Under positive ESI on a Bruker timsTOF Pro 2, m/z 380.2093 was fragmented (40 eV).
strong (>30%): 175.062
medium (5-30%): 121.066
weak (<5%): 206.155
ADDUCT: [M+H]+
FORMULA: C21H25N5O2
SMILES: COc1ccc(C2CCCCCN2C(=O)Nc2ccc3nc(C)nn3c2)cc1
